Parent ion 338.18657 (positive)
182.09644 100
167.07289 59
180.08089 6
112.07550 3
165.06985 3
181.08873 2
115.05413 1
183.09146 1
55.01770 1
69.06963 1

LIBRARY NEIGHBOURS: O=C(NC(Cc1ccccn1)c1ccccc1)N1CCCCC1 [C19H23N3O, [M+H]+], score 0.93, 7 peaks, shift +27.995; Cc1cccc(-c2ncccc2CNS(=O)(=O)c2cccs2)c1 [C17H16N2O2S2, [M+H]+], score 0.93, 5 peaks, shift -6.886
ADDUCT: [M+H]+
NEUTRAL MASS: 337.1790
FORMULA: C20H23N3O2
PRECURSOR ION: C20H24N3O2+
FRAGMENTS: 182.09644 C13H12N+, 180.08089 C13H10N+, 167.07289 C12H9N+
SMILES: CC(NC(=O)C1(C)CCC(=O)NC1)c1ccc(-c2cccnc2)cc1
NAME: 3-methyl-6-oxo-N-{1-[4-(pyridin-3-yl)phenyl]ethyl}piperidine-3-carboxamide
INSTRUMENT: Orbitrap ID-X
COLLISION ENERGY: 60% (normalized)
